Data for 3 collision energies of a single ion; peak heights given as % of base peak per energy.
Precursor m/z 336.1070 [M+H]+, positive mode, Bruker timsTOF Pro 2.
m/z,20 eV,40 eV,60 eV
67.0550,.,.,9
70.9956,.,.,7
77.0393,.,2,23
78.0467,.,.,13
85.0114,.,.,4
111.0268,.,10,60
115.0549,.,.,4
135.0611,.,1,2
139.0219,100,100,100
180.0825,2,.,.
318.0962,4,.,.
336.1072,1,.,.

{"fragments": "111.0268 C6H7S+, 78.0467 C6H6+", "formula": "C17H18FNO3S", "smiles": "Cc1cc(C(=O)NCC(Cc2cccc(F)c2)C(=O)O)c(C)s1", "name": "3-[(2,5-dimethylthiophen-3-yl)formamido]-2-[(3-fluorophenyl)methyl]propanoic acid"}
